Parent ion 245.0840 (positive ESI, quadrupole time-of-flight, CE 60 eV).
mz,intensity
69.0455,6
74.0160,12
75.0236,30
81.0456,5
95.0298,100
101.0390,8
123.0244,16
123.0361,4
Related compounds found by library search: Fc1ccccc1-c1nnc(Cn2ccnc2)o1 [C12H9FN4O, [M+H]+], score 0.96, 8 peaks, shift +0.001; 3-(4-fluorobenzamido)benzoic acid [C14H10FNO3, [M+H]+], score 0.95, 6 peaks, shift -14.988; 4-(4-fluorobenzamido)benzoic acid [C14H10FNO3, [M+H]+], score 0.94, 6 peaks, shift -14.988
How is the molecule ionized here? [M+H]+
Formula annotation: C12H9FN4O
SMILES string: Fc1cccc(-c2nnc(Cn3ccnc3)o2)c1
